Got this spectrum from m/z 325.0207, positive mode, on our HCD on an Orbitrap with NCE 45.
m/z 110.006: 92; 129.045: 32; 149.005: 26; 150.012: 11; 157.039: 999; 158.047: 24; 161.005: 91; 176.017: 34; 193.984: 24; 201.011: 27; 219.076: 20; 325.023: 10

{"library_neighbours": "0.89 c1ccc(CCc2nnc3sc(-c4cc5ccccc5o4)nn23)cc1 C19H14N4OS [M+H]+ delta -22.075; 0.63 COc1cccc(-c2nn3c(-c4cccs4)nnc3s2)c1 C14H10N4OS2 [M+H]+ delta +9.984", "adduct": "[M+H]+", "formula": "C15H8N4OS2", "smiles": "c1csc(-c2nnc3sc(-c4cc5ccccc5o4)nn23)c1"}
